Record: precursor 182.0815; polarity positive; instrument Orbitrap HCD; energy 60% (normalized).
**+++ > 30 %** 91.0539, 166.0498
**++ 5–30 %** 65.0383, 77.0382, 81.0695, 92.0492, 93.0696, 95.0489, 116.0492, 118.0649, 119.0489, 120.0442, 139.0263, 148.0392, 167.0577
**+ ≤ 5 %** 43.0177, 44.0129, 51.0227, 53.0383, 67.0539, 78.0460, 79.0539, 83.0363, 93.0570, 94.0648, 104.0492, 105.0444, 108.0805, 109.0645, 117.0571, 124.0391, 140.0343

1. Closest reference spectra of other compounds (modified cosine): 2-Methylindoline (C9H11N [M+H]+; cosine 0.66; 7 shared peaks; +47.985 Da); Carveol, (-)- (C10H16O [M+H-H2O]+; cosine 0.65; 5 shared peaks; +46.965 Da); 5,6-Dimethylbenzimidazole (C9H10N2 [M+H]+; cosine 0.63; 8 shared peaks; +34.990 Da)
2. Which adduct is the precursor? [M+H]+
3. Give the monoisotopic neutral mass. 181.0739
4. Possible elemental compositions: C9H11NO3 (+1.8 ppm), C7H13F2NS (+3.0 ppm), C6H12FNO4 (-4.5 ppm)
5. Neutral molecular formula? C9H11NO3
6. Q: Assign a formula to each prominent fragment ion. 167.0577 C8H9NO3+, 166.0498 C8H8NO3+, 148.0392 C8H6NO2+, 139.0263 C6H5NO3+, 120.0442 C7H6NO+, 118.0649 C8H8N+, 116.0492 C8H6N+, 92.0492 C6H6N+
7. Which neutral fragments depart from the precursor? CH3 (a methyl radical) to 167.0577
8. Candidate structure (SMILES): CC(C)c1cc(C(=O)O)cc(=O)[nH]1
